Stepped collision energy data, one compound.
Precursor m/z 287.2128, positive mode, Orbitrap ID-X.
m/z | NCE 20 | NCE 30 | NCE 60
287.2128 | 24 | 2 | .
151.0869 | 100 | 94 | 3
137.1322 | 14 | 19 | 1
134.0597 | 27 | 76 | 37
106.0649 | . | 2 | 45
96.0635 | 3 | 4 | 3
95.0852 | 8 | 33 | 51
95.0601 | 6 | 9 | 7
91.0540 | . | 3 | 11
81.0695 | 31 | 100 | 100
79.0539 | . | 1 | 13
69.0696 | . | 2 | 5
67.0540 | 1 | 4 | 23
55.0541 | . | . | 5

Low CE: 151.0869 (C8H11N2O+) most intense. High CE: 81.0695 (C6H9+) most intense.
adduct: [M+H]+
fragments: 151.0869 C8H11N2O+; 137.1322 C10H17+; 134.0597 C8H8NO+; 106.0649 C7H8N+; 95.0852 C7H11+; 91.0540 C7H7+; 81.0695 C6H9+; 79.0539 C6H7+
formula: C18H26N2O
smiles: NC(=O)c1ccc(CNC2CCCCC23CCCC3)cc1
